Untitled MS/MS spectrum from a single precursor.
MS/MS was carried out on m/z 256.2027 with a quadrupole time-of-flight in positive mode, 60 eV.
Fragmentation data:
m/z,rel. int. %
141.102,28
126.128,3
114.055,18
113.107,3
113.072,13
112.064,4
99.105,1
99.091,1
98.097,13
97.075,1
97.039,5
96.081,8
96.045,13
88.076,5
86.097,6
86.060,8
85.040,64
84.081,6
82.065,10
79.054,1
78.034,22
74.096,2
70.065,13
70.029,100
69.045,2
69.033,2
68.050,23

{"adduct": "[M+H]+", "neutral_mass": "255.1947", "precursor_ion": "C13H26N3O2+", "fragments": "141.102 C7H13N2O+, 85.040 C3H5N2O+, 70.029 C3H4NO+", "diagnostic_ions": "70.065 = pyrrolinium (proline/pyrrolidine immonium)", "formula": "C13H25N3O2", "rdbe": "3", "groups": "tertiary amine; urea; morpholine; pyrrolidine", "smiles": "CCN(CC)C1CCN(C(=O)N2CCOCC2)C1"}
